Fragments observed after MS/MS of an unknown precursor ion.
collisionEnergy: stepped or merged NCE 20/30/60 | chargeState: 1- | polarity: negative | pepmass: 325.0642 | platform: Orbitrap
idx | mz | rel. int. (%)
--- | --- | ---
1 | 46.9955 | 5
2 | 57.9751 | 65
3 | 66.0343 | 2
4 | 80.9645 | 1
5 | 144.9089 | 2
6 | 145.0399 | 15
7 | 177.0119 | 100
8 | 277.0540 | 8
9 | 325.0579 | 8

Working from [M-H]-: M = 325.0642 + 1.0073 = 326.0715 Da.
Candidate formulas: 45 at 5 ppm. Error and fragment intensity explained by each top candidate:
C11H15N6O2PS 0.0 ppm, 99%
C12H14F4N2O2S +0.8 ppm, 99%
C10H11FN8O2S +1.6 ppm, 99%
C17H14N2O3S -3.2 ppm, 99%
Rather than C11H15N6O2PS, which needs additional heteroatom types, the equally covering C17H14N2O3S is selected (-3.2 ppm, RDBE 12).
Interpretation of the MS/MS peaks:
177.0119 C8H5N2OS-, loss of C9H8O2
145.0399 C8H5N2O-, loss of C9H8O2S
46.9955 CH3S-, loss of C16H10N2O3
Hit: 1-(2-hydroxy-5-methylphenyl)-2-[(5-phenyl-1,3,4-oxadiazol-2-yl)sulfanyl]ethanone, C17H14N2O3S, Cc1ccc(O)c(C(=O)CSc2nnc(-c3ccccc3)o2)c1
